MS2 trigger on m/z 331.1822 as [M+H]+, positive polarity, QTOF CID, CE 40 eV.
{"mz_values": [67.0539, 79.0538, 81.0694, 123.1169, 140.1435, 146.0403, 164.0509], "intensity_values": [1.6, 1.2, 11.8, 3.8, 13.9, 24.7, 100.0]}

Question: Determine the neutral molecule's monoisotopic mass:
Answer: 330.1744
Question: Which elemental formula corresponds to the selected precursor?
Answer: C19H24FN2O2+
Question: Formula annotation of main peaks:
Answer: 164.0509 C9H7FNO+; 146.0403 C9H5FN+; 140.1435 C9H18N+; 123.1169 C9H15+; 81.0694 C6H9+
Question: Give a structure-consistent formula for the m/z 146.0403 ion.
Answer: C9H5FN+
Question: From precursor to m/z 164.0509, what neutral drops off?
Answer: C10H17NO
Question: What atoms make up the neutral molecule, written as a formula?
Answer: C19H23FN2O2
Question: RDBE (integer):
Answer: 9
Question: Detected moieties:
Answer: amide; lactam; benzene ring; piperidine; aryl fluoride
Question: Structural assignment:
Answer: O=C1CC(C(=O)N2CCCC3CCCCC32)c2ccc(F)cc2N1
